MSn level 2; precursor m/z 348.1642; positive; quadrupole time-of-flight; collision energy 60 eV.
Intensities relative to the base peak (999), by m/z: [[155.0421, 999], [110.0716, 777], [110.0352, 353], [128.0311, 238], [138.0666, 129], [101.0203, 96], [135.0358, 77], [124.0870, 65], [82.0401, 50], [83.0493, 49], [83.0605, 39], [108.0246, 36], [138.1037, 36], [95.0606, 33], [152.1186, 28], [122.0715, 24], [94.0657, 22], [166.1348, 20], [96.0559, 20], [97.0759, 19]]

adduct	[M+H]+
formula	C17H19F2N5O
smiles	c1(NC(=O)C(C(C)C)n2cnc3cc(F)c(F)cc32)cnn(CC)c1
